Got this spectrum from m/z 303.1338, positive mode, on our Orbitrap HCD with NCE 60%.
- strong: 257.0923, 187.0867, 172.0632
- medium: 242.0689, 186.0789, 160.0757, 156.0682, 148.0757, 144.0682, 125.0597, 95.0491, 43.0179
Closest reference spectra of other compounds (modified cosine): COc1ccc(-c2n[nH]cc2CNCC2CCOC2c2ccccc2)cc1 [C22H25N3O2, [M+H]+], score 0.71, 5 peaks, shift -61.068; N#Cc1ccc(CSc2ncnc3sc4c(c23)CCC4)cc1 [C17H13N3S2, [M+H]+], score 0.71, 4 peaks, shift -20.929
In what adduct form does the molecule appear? [M+H]+
Formula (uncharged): C16H18N2O4
What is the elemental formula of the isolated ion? C16H19N2O4+
Identify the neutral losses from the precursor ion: C2H6O (ethanol) to 257.0923
Structure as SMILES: CCOC(=O)c1nn(-c2cccc(OC)c2)c(C)c1C(C)=O
